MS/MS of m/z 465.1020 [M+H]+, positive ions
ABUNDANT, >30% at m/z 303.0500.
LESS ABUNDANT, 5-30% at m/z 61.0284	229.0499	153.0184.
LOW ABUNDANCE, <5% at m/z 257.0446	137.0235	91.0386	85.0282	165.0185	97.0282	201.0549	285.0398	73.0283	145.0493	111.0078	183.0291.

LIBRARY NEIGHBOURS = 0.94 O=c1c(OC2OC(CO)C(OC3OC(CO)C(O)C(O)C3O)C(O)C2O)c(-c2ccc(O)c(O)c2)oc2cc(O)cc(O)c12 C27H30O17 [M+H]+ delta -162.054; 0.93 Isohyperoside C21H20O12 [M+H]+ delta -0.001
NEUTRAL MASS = 464.0955
FORMULA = C21H20O12
CLASS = Phenylpropanoids and polyketides > Flavonoids > Flavonoid glycosides
NP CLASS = Shikimates and Phenylpropanoids / Flavonoids / Flavonols
SMILES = O=c1c(OC2OC(CO)C(O)C(O)C2O)c(-c2ccc(O)c(O)c2)oc2cc(O)cc(O)c12
REPORTED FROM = Hypericum perforatum, Malus pumila and 1008 more
INSTRUMENT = Orbitrap ID-X
COLLISION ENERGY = NCE 15/20/60 merged
